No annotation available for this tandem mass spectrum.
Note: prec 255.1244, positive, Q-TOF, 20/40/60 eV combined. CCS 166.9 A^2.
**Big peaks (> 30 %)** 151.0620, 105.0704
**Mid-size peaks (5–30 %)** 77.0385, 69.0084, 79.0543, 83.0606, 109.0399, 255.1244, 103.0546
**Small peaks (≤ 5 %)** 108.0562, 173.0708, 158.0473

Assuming [M+H]+, what neutral mass results? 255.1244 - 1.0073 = 254.1171 Da.
There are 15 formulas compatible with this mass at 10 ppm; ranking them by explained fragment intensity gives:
C14H14N4O +1.4 ppm, 99%
C11H15FN4O2 -3.1 ppm, 99%
C14H22S2 +3.3 ppm, 81%
C12H19N2O2P -5.1 ppm, 58%
Candidate C14H14N4O preferred (+1.4 ppm, RDBE 10); candidates such as C11H15FN4O2 achieve the same coverage only with more heteroatom kinds.
Peak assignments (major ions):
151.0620 C6H7N4O+, loss of C8H8
105.0704 C8H9+, loss of C6H6N4O
103.0546 C8H7+, loss of C6H8N4O
83.0606 C4H7N2+, loss of C10H8N2O
79.0543 C6H7+, loss of C8H8N4O
77.0385 C6H5+, loss of C8H10N4O; phenyl
69.0084 C2HN2O+, loss of C12H14N2
Pieces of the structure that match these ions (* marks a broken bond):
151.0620 *c1noc(-c2ccnn2C)n1
105.0704 *Cc1ccc(C)cc1
103.0546 *Cc1ccc(C)cc1
83.0606 *c1ccnn1C
Formula C14H14N4O - structure Cc1ccc(Cc2noc(-c3ccnn3C)n2)cc1.
